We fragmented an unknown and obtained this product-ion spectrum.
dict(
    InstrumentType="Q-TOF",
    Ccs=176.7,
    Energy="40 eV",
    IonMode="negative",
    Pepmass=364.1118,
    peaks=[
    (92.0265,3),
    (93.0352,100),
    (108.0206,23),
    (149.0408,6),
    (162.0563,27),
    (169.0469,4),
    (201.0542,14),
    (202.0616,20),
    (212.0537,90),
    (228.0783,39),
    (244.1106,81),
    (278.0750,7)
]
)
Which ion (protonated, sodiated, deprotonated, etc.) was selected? [M-H]-
Proposed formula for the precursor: C17H16F2N3O4-
Looking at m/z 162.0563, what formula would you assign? C9H8NO2-
Fragment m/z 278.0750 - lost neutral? C4H6O2
Which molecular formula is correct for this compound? C17H17F2N3O4
List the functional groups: carboxylic acid; amide; benzene ring; pyrazole
Q: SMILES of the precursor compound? c1cc(NC(=O)c2ccc(OC3CC3(F)F)cc2)nn1C(C)(C)C(=O)O
